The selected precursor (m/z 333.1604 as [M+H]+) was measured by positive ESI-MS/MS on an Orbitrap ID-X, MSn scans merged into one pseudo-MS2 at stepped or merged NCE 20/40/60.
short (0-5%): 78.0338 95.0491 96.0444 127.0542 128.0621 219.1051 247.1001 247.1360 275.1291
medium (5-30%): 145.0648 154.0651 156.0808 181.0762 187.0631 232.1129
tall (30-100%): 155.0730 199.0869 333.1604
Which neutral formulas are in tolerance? C21H20N2O2 (+1.9 ppm), C20H25ClO2 (-3.6 ppm), C12H27Cl2FN4O (-4.4 ppm); 26 CHNOPSFCl formulas within 5 ppm. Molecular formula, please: C21H20N2O2. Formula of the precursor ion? C21H21N2O2+. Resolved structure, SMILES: c1cnccc1-c1ccc(C(=O)NC(C)c2cccc(OC)c2)cc1. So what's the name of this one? ROCK inhibitor-2.
